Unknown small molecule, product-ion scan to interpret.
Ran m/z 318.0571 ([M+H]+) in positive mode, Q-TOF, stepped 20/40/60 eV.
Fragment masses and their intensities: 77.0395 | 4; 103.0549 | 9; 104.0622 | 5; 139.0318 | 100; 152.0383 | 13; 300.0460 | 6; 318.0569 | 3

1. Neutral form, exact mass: 317.0489
2. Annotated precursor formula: C13H17ClNO4S+
3. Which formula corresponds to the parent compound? C13H16ClNO4S
4. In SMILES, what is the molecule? Cc1ccc(CC(=O)NC2CS(=O)(=O)CC2O)c(Cl)c1
